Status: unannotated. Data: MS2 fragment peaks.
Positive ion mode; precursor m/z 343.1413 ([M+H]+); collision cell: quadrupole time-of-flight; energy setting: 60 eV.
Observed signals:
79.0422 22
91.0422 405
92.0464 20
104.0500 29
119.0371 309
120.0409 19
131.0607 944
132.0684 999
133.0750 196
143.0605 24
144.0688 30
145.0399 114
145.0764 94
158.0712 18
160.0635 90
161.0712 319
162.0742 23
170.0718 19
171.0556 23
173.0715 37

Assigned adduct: [M+H]+. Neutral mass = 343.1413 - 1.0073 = 342.1340 Da.
Elemental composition C17H18N4O4 (+3.6 ppm, RDBE 11), picked from 67 formulas within 10 ppm.
Peak-by-peak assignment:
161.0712 C9H9N2O+, loss of C8H10N2O3
145.0764 C9H9N2+, loss of C8H10N2O4
145.0399 C8H5N2O+, loss of C9H14N2O3
132.0684 C8H8N2+, loss of C9H11N2O4
131.0607 C8H7N2+, loss of C9H12N2O4
Give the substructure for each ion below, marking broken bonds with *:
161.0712 *Oc1cc2cnccc2nc1C
145.0764 *c1cc2cnccc2nc1C
145.0399 *Oc1cc2cnccc2nc1*
131.0607 *c1cc2cnccc2nc1*
Annotation: COC1(c2nnc(COc3cc4cnccc4nc3C)o2)CCOC1, C17H18N4O4
Record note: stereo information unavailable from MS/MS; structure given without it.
